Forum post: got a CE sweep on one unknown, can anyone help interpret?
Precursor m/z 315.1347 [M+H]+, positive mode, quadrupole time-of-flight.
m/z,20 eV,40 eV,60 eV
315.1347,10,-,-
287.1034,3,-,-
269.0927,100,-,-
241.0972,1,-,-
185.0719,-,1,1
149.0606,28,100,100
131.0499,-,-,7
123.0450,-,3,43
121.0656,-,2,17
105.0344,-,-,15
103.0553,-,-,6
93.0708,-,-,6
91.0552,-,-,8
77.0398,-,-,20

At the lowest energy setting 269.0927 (C15H13N2O3+) is the base peak; at the highest, 149.0606 (C9H9O2+) is.
Q: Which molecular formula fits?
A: C17H18N2O4
Q: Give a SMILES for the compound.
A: C(=O)(OCC)c1ccc(NCc2ccc3c(c2)OCCO3)cn1
